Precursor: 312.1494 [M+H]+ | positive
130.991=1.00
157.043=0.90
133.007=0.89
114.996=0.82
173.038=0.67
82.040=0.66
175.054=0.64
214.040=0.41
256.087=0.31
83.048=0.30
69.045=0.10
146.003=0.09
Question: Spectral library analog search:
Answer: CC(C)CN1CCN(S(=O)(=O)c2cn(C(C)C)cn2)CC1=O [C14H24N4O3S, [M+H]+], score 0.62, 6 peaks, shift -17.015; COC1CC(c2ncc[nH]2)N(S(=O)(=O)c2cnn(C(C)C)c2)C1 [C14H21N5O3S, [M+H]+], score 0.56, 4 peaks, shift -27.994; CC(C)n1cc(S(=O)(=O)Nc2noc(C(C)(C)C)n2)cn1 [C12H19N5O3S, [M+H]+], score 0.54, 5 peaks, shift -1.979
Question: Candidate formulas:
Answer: C13H18F5N3 (+0.1 ppm), C13H21N5O2S (+1.7 ppm), C18H18FN3O (-4.1 ppm), C12H26ClN3O2S (-4.2 ppm), C15H22ClN3O2 (+6.6 ppm); 30 CHNOPSFCl formulas within 10 ppm
Question: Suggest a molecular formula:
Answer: C13H21N5O2S
Question: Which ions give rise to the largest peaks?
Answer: 173.038 C6H9N2O2S+; 157.043 C6H9N2OS+; 133.007 C3H5N2O2S+; 130.991 C3H3N2O2S+; 114.996 C3H3N2OS+
Question: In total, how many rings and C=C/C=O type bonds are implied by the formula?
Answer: 6
Question: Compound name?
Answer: N-(1-tert-butyl-1H-pyrazol-4-yl)-1-(propan-2-yl)-1H-pyrazole-4-sulfonamide
Question: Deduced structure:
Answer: CC(C)n1cc(S(=O)(=O)Nc2cnn(C(C)(C)C)c2)cn1
Question: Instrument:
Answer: Bruker timsTOF Pro 2
Question: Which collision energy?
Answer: 40 eV
Question: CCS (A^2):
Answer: 181.2
